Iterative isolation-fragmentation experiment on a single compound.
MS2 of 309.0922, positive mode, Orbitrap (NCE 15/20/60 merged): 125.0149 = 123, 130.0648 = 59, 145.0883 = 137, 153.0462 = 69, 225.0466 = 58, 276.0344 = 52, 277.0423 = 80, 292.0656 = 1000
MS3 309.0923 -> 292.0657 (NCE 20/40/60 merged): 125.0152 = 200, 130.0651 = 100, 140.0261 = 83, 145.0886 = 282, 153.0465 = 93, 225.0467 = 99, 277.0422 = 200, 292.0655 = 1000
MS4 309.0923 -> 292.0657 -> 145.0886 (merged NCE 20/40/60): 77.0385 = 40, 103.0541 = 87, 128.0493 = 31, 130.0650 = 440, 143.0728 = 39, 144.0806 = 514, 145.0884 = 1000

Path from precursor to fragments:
C16H19Cl2N2+ -(H3N)-> C16H16Cl2N+ -(C6H5Cl2)-> C10H11N+
Adduct	[M+H]+
Formula	C16H18Cl2N2
Smiles	CC(N)(c1ccc(Cl)cc1)C(C)(N)c1ccc(Cl)cc1
